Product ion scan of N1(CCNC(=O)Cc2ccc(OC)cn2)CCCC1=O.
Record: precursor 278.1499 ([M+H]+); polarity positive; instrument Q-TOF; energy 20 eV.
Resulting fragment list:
mz | Abundance
--- | ---
278.1505 | 4
150.0558 | 100
129.1028 | 24
112.0763 | 12
